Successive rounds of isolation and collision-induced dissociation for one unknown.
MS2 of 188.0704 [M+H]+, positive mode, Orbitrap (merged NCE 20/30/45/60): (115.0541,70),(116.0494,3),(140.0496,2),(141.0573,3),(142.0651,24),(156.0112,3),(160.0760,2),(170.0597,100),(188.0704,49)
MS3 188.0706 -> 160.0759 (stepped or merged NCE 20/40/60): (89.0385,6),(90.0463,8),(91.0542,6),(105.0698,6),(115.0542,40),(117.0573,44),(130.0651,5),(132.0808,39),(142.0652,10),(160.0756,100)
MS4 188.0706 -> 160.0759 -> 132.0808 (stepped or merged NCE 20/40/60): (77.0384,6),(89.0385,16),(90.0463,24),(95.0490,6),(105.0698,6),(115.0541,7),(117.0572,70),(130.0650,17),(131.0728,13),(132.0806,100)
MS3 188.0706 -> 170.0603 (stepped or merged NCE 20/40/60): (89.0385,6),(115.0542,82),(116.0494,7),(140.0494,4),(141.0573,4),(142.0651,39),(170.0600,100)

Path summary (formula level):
C11H10NO2+ -(CO)-> C10H10NO+ -(CO)-> C9H10N+
C11H10NO2+ -(H2O)-> C11H8NO+
1. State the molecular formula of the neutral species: C11H9NO2
2. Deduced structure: c1(C)ccc2cccc(C(=O)O)c2n1
